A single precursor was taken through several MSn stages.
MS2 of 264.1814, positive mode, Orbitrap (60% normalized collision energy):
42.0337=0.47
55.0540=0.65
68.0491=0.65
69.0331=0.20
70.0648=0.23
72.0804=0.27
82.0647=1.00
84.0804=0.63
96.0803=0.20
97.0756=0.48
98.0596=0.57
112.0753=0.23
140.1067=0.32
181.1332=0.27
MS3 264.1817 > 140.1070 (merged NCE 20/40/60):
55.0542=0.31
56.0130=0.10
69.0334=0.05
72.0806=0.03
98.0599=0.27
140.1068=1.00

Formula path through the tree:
C13H22N5O+ -(C5H8N4)-> C8H14NO+
Which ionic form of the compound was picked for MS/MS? [M+H]+. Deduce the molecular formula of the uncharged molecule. C13H21N5O. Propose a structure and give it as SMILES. Cn1cc(CN2CCC(C(=O)N3CCCC3)C2)nn1.
